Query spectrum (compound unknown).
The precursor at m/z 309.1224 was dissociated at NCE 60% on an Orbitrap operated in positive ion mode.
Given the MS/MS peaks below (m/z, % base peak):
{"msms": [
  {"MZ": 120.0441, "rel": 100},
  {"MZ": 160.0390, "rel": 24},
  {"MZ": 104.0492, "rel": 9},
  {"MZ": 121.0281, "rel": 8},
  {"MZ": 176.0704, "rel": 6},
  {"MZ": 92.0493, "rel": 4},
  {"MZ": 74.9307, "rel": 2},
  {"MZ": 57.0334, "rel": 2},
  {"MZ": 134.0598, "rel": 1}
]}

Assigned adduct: [M+H]+. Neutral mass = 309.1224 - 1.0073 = 308.1151 Da.
Even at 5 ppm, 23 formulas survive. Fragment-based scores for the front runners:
C12H17N6O2P +0.2 ppm, 98%
C8H14F2N8O3 -1.8 ppm, 98%
C18H16N2O3 -3.1 ppm, 98%
Result: C18H16N2O3 (-3.1 ppm, RDBE 12). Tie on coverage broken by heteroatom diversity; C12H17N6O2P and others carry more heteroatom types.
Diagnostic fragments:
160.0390 C9H6NO2+, loss of C9H11NO
120.0441 C7H6NO+, loss of C11H11NO2
104.0492 C7H6N+, loss of C11H11NO3
92.0493 C6H6N+, loss of C12H11NO3
Verdict: c1cc(NC(=O)CC)ccc1-c1nc2c(C)cccc2c(=O)o1 (formula C18H16N2O3).
